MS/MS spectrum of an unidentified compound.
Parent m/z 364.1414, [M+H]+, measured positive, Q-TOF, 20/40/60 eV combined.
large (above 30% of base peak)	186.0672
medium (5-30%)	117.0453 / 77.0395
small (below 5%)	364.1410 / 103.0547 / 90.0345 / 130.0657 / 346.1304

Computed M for [M+H]+: 364.1414 - 1.0073 = 363.1341
Accurate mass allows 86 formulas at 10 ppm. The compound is C19H17N5O3 (+2.7 ppm, 14 rings plus double bonds).
How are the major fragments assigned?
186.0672 C10H8N3O+, loss of C9H10N2O2
117.0453 C7H5N2+, loss of C12H13N3O3
77.0395 C6H5+, loss of C13H13N5O3; phenyl
The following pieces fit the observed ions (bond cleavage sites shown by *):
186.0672 *C(=O)c1nn(-c2ccccc2)nc1C
77.0395 *c1ccccc1
The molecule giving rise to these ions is c1ccccc1-n1nc(C)c(C(=O)Nc2ccc3c(c2)NC(=O)C(C)O3)n1 (C19H17N5O3).
Positional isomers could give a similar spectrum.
